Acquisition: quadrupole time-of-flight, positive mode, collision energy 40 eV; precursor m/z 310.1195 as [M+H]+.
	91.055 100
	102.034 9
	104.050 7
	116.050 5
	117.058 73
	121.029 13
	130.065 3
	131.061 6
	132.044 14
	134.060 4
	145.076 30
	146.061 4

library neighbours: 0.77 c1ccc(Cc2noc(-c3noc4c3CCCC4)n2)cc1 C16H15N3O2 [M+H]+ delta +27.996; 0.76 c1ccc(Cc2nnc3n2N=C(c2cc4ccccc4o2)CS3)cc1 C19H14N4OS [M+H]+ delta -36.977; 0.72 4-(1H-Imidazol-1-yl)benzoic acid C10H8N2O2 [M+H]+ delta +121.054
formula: C17H15N3O3
fragments: 145.076 C9H9N2+, 134.060 C8H8NO+, 132.044 C8H6NO+, 131.061 C8H7N2+, 121.029 C7H5O2+, 104.050 C7H6N+, 102.034 C7H4N+, 91.055 C7H7+
smiles: NC(=O)c1ccccc1OCc1nc(Cc2ccccc2)no1
